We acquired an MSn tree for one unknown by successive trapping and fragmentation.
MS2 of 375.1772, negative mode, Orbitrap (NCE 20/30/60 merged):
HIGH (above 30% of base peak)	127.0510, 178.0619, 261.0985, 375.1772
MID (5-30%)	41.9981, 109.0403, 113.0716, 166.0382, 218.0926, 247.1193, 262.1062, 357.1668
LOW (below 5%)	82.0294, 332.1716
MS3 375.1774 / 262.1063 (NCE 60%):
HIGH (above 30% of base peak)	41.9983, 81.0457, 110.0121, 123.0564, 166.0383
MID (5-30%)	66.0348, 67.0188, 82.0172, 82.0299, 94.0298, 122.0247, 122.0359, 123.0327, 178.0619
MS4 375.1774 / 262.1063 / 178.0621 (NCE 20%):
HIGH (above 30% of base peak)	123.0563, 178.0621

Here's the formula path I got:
C17H23N6O4-, minus C5H9N2O gives C12H14N4O3-, minus C4H6NO gives C8H8N3O2-
In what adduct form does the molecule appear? [M-H]-
Best-fit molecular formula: C17H24N6O4
Report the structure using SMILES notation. Cn1cncc1CC(NC(=O)C1CCC(=O)N1)C(=O)N1CCCC1C(N)=O
